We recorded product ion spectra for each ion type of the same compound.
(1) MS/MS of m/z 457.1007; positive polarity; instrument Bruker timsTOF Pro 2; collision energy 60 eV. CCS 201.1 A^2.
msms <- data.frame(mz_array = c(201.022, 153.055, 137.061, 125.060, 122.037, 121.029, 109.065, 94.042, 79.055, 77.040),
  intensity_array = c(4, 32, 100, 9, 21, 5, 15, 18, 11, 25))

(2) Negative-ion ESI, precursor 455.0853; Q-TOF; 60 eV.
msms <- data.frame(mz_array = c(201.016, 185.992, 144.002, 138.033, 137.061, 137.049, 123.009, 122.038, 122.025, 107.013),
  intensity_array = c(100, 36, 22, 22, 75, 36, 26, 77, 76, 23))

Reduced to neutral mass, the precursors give 456.0934 from 457.1007 as [M+H]+, 456.0926 from 455.0853 as [M-H]-.
MolecularFormula:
C20H22ClFN2O5S
Give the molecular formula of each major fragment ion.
from the [M-H]- precursor, 144.002 C6H4ClFN-, 137.061 C8H9O2-
Compound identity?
N-(5-chloro-2-fluorophenyl)-1-(3,4-dimethoxybenzenesulfonyl)piperidine-4-carboxamide
Deduced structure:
COc1ccc(S(=O)(=O)N2CCC(C(=O)Nc3cc(Cl)ccc3F)CC2)cc1OC
